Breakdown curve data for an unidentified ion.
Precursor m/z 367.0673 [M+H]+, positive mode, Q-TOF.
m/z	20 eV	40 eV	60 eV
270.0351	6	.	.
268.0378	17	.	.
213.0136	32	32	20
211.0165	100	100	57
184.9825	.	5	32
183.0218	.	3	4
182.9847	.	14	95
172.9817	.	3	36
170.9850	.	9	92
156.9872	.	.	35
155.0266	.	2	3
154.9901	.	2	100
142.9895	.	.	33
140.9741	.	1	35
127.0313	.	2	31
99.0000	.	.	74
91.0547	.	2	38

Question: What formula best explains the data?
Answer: C14H14ClF3N2O4
Question: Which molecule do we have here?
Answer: 2-[(9-chloro-3,4-dihydro-2H-1,5-benzodioxepin-7-yl)formamido]-N-(2,2,2-trifluoroethyl)acetamide
Question: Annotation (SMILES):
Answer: O=C(CNC(=O)c1cc(Cl)c2c(c1)OCCCO2)NCC(F)(F)F
